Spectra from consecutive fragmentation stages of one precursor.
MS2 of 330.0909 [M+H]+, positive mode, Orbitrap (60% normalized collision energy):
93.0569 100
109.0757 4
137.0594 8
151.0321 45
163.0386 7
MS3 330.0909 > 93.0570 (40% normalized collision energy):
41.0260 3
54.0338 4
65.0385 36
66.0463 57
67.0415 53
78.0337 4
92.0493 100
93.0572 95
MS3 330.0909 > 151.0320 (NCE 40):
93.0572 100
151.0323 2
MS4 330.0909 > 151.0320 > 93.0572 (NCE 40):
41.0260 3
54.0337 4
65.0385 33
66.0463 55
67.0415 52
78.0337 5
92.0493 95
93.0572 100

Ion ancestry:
C16H16N3O3S+ -(C10H9N2O3S)-> C6H7N+
C16H16N3O3S+ -(C9H9NO3)-> C7H7N2S+ -(CNS)-> C6H7N+
Q: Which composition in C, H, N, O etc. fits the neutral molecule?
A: C16H15N3O3S
Q: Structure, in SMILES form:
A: O=C(NC(=S)NCc1cccnc1)c1ccc2c(c1)OCCO2
